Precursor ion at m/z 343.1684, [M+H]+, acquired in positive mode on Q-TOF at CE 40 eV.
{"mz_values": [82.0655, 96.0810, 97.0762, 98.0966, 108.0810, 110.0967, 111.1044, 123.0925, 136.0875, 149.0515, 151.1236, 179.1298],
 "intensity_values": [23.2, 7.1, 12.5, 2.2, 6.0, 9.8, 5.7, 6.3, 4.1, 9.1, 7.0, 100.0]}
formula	C17H19FN6O
groups	tertiary amine, benzene ring, piperidine, aryl fluoride
smiles	n1(CC2CCCN(Cc3nc(-c4ccccc4F)no3)C2)ccnn1
